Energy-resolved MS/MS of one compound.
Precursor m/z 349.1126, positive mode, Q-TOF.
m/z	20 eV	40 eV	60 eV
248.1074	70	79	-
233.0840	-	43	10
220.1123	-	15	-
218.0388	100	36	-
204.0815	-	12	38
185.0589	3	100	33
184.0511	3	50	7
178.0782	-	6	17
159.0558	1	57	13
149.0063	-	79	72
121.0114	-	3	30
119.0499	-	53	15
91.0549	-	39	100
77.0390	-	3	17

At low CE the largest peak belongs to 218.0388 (C10H8N3OS+); by high CE, 91.0549 (C7H7+) is largest.
ADDUCT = [M+H]+
FRAGMENTS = 248.1074 C17H14NO+; 220.1123 C16H14N+; 218.0388 C10H8N3OS+; 204.0815 C15H10N+; 149.0063 C8H5OS+; 121.0114 C7H5S+; 119.0499 C8H7O+; 91.0549 C7H7+
FORMULA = C19H16N4OS
SMILES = C#Cc1cccc(N(C)C(=O)c2ccccc2CSc2nnc[nH]2)c1
